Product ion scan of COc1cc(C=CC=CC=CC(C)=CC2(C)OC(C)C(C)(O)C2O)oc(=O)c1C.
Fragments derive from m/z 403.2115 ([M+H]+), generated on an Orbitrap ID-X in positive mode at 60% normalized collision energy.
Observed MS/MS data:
83.0490=100 C5H7O+
43.0178=33 C2H3O+
91.0541=31 C7H7+
139.0390=26 C7H7O3+
105.0698=22 C8H9+
128.0621=17 C10H8+
71.0490=16 C4H7O+
109.0647=16 C7H9O+
119.0855=14 C9H11+
79.0541=14 C6H7+
117.0698=14 C9H9+
129.0699=13 C10H9+
143.0855=12 C11H11+
151.0755=12 C9H11O2+
131.0856=10 C10H11+
95.0854=9 C7H11+
